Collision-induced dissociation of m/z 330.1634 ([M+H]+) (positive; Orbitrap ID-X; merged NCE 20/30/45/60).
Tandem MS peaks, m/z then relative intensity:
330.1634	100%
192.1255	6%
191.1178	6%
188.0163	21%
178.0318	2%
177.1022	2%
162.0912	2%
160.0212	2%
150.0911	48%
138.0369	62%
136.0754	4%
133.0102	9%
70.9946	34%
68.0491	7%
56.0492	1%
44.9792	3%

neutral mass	329.1562
precursor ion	C18H24N3OS+
fragments	150.0911 C9H12NO+; 138.0369 C7H8NS+; 68.0491 C4H6N+
formula	C18H23N3OS
rdbe	9
groups	methoxy, tertiary amine, aniline nitrogen, benzene ring, piperazine, thiazole
smiles	COc1cccc(N2CCN(Cc3csc(C4CC4)n3)CC2)c1
